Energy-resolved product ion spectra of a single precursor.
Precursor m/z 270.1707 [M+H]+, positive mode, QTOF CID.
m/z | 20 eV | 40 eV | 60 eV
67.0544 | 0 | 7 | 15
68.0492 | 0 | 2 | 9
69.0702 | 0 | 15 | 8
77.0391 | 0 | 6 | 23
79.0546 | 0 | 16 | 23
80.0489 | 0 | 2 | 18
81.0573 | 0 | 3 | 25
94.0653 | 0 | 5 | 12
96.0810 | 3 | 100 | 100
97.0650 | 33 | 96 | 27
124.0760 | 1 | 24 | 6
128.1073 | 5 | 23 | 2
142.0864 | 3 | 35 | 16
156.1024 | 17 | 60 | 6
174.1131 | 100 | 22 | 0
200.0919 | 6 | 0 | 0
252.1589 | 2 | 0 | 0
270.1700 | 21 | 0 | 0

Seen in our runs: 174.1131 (C8H16NO3+) tops the low-energy scan, 96.0810 (C6H10N+) tops the high-energy scan.
Give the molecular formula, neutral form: C14H23NO4. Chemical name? 1-(2,2-dimethylcyclopropanecarbonyl)-4-(methoxymethyl)piperidine-4-carboxylic acid. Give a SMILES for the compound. COCC1(C(=O)O)CCN(C(=O)C2CC2(C)C)CC1.
